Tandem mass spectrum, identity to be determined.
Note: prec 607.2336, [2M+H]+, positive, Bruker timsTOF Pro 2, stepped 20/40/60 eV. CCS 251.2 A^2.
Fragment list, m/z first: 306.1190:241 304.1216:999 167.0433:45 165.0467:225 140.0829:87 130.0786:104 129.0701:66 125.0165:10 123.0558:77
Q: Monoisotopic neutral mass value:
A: 303.1138
Q: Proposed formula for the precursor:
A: C32H37Cl2N6O2+
Q: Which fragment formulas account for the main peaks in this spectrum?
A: 304.1216 C16H19ClN3O+, 165.0467 C10H10Cl+, 130.0786 C10H10+
Q: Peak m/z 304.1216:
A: C16H19ClN3O+
Q: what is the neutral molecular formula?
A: C16H18ClN3O
Q: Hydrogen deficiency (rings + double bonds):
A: 9
Q: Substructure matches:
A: amide; benzene ring; pyrazole; aryl chloride
Q: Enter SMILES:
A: CCn1cc(C(=O)NC2CC(c3ccccc3Cl)C2)cn1
Q: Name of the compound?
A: 1-ethyl-N-[(1r,3r)-3-(2-chlorophenyl)cyclobutyl]-1H-pyrazole-4-carboxamide
